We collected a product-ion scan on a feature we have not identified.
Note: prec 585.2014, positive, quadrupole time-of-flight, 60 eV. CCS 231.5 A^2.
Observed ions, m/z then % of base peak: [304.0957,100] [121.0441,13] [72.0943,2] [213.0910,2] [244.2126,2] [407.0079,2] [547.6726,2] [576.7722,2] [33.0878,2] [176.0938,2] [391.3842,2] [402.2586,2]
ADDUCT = [2M+Na]+
NEUTRAL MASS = 281.1063
PRECURSOR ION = C28H32F2N2NaO8+
FRAGMENTS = 304.0957 C14H16FNNaO4+, 121.0441 C8H6F+
FORMULA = C14H16FNO4
RDBE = 7
GROUPS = carboxylic acid; amide; benzene ring; aryl fluoride
NAME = 2-{[4-(3-fluorophenyl)oxan-4-yl]formamido}acetic acid
SMILES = O=C(O)CNC(=O)C1(c2cccc(F)c2)CCOCC1
